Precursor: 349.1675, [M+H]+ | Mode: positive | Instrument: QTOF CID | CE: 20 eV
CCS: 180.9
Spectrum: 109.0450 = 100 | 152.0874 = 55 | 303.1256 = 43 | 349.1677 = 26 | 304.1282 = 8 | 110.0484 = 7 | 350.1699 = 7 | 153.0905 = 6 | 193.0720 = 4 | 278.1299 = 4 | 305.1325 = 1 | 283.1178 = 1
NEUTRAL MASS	348.1598
PRECURSOR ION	C17H22FN4O3+
FRAGMENTS	303.1256 C15H16FN4O2+, 152.0874 C9H11FN+, 109.0450 C7H6F+
NEUTRAL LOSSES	C2H6O (ethanol) to 303.1256
DIAGNOSTIC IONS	109.0450 = fluorobenzyl
FORMULA	C17H21FN4O3
RDBE	9
GROUPS	ester, amide, tertiary amine, benzene ring, pyrazole, aryl fluoride
SMILES	CCOC(=O)c1cnn(C)c1NC(=O)CN(C)Cc1ccc(F)cc1
